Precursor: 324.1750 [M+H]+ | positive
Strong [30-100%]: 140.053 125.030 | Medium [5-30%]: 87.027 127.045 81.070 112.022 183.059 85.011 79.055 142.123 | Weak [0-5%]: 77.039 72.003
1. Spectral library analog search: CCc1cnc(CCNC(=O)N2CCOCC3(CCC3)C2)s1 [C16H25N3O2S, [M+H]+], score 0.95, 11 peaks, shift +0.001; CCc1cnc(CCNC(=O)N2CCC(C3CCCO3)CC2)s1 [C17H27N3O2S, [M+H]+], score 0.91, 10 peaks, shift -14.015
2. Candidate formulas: C24H21N (+1.0 ppm), C14H19F2N7 (+2.2 ppm), C16H25N3O2S (+3.0 ppm), C11H26ClN7S (+5.7 ppm); 28 CHNOPSFCl formulas within 10 ppm
3. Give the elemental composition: C16H25N3O2S
4. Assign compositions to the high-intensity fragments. 140.053 C7H10NS+; 127.045 C6H9NS+; 125.030 C6H7NS+; 112.022 C5H6NS+; 81.070 C6H9+
5. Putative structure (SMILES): N(CCc1ncc(CC)s1)C(=O)N1CCOC2(CCCC2)C1
6. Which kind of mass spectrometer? Bruker timsTOF Pro 2
7. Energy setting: 60 eV
